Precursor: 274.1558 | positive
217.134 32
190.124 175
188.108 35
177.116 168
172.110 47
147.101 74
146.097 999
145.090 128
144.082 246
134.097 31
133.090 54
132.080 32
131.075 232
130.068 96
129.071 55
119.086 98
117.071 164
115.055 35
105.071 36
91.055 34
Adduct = [M+H]+
Candidate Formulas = C15H19N3O2 (+2.9 ppm), C14H24ClNO2 (-3.8 ppm), C10H20ClN7 (+6.0 ppm), C8H16FN9O (+8.6 ppm); 13 CHNOPSFCl formulas within 10 ppm
Formula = C15H19N3O2
Fragments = 190.124 C12H16NO+; 177.116 C11H15NO+; 146.097 C10H12N+; 144.082 C10H10N+; 131.075 C9H9N+
Smiles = Cc1ccccc1C1CN(Cc2nonc2C)CCO1
Instrument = Bruker timsTOF Pro 2
Collision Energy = 40 eV
